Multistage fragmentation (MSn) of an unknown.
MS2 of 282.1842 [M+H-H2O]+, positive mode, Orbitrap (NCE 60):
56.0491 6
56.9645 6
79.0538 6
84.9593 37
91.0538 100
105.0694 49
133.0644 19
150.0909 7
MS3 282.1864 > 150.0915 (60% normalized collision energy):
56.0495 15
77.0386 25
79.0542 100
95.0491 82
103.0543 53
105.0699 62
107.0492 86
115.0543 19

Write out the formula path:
C19H24NO+ -(C10H12)-> C9H12NO+
Formula: C19H25NO2
Smiles: CC(CCc1ccccc1)NC(C)C(O)c1ccc(O)cc1
Name: Lopac-N-153
